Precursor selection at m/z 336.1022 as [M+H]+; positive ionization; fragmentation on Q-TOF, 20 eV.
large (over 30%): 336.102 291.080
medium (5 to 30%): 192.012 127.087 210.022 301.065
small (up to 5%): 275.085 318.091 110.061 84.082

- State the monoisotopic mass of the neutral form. 335.0940
- Any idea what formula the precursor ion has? C15H18N3O4S+
- Composition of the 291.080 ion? C14H15N2O3S+
- Proposed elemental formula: C15H17N3O4S
- Identify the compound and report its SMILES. Cc1ccc(-c2nc(C(=O)N3CCCC(O)(C(N)=O)C3)cs2)o1
